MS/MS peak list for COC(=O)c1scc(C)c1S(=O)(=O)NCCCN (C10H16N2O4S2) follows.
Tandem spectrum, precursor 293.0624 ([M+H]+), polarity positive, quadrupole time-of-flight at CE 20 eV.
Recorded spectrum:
major (>30%):
218.9789 [C7H7O4S2+] 244.0101 [C9H10NO3S2+] 293.0628 [C10H17N2O4S2+]
moderate (5-30%):
215.9791 [C7H6NO3S2+] 248.0047 [C8H10NO4S2+] 261.0369 [C9H13N2O3S2+] 276.0371 [C10H14NO4S2+]
minor (<5%):
275.0521 [C10H15N2O3S2+]
Ion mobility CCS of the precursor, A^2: 163.0
